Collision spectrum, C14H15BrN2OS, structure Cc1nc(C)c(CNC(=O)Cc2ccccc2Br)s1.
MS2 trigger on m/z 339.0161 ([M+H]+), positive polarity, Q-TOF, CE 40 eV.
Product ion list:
INTENSE: m/z 126.038 [C6H8NS+]
MODERATE: m/z 68.050	85.011	102.038	114.038 [C5H8NS+]	168.966 [C7H6Br+]
